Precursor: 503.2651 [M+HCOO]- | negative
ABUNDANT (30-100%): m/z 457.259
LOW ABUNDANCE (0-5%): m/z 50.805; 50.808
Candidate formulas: C27H38O6 (+0.1 ppm), C19H40ClFN4O5 (-0.5 ppm), C19H36FN8O2P (-3.0 ppm); 55 CHNOPSFCl formulas within 5 ppm. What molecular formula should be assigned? C27H38O6. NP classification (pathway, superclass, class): Terpenoids; Triterpenoids. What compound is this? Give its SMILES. O=C(O)CCC(C)C1CC(=O)C2(C)C3=C(C(=O)CC12C)C1(C)CCC(=O)C(C)(C)C1CC3O. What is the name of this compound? lucidenic acid A. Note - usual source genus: Ganoderma. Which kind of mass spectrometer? Orbitrap ID-X. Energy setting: 15% (normalized).
